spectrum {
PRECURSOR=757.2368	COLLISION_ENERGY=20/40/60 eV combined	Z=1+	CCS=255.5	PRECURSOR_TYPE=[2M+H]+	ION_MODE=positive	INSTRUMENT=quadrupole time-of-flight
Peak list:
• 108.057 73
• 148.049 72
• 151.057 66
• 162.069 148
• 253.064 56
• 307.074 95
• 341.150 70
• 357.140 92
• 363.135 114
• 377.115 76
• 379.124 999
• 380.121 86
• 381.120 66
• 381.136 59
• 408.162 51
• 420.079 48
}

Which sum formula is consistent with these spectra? C17H19FN4O3S
Q: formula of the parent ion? C34H39F2N8O6S2+
Annotated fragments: 148.049 C7H6N3O+
Candidate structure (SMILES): c1nn(C)cc1-c1cc(CN(c2ccccc2F)S(=O)(=O)C(C)C)on1
